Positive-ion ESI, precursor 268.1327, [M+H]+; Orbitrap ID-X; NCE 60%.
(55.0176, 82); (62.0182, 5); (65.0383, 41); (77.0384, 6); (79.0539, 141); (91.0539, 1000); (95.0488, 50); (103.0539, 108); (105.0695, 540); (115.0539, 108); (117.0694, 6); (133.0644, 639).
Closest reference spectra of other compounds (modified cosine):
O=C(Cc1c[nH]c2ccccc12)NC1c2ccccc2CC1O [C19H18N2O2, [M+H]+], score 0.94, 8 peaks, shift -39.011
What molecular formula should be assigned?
C17H17NO2
Calculated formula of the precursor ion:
C17H18NO2+
For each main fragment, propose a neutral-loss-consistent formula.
133.0644 C9H9O+; 115.0539 C9H7+; 105.0695 C8H9+; 91.0539 C7H7+; 79.0539 C6H7+
How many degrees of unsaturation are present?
10
Resolved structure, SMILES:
c1ccccc1CNC(=O)C1OCCc2ccccc21
Identified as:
N-benzyl-3,4-dihydro-1H-isochromene-1-carboxamide
